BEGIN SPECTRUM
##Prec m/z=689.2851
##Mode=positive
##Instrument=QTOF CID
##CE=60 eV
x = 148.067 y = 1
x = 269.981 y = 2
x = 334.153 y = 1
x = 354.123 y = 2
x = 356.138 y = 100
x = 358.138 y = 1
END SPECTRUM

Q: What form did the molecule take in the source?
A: [2M+Na]+
Q: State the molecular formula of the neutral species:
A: C20H19N3O2
Q: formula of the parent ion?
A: C40H38N6NaO4+
